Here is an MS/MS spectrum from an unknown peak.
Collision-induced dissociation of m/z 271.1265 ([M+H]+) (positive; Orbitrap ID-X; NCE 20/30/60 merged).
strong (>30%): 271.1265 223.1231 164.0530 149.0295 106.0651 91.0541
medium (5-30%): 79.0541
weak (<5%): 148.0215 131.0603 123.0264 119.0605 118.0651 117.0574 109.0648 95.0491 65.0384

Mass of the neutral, [M+H]+ basis: 271.1265 - 1.0073 = 270.1192 Da
Of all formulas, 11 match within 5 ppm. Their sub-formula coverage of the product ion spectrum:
C16H18N2S +0.6 ppm, 98%
C6H16F2N8S +2.0 ppm, 98%
C13H19FN2OS -3.7 ppm, 83%
Tie-break: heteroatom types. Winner C16H18N2S (+0.6 ppm, RDBE 9); runner-up C6H16F2N8S needs more element kinds.
Identify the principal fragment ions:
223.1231 C15H15N2+, loss of methanethiol (CH4S)
164.0530 C9H10NS+, loss of C7H9N
149.0295 C8H7NS+, loss of C8H12N
106.0651 C7H8N+, loss of C9H11NS
91.0541 C7H7+, loss of C9H12N2S
79.0541 C6H7+, loss of C10H12N2S
Here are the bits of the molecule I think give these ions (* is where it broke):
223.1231 *C(=Nc1ccc(C)cc1)Nc1ccc(C)cc1
164.0530 *C(=Nc1ccc(C)cc1)SC
106.0651 *Nc1ccc(C)cc1
Confirmed: CSC(=Nc1ccc(C)cc1)Nc1ccc(C)cc1 (C16H18N2S).
Any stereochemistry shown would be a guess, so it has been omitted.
